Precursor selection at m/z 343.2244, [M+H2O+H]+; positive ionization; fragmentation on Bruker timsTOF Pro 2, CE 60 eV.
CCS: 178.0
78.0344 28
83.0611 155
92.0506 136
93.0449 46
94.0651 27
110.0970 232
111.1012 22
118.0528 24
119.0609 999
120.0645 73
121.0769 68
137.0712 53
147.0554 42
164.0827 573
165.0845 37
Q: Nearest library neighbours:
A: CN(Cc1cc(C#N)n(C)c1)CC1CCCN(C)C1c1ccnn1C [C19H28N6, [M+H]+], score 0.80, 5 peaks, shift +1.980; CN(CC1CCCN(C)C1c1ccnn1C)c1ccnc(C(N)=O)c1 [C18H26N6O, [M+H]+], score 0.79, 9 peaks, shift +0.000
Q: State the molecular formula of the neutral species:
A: C18H24N6
Q: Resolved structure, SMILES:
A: N1(C)CCCC(CN(C)c2ccnc(C#N)c2)C1c1cncn1C
